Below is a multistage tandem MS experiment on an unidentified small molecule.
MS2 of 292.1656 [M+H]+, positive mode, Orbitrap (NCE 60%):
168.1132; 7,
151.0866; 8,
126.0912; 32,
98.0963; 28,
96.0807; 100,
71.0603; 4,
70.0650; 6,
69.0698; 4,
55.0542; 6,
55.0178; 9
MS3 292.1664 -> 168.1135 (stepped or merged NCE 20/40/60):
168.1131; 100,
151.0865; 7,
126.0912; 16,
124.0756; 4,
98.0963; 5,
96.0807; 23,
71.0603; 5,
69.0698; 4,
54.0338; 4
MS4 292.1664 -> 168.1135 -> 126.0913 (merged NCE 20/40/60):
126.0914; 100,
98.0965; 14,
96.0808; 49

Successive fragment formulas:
C15H22N3O3+ -(C7H8O2)-> C8H14N3O+ -(CH2N2)-> C7H12NO+
Q: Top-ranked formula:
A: C15H21N3O3
Q: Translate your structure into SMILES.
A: C1CC2COC(c3noc(C4CC45CCOC5)n3)CN2C1
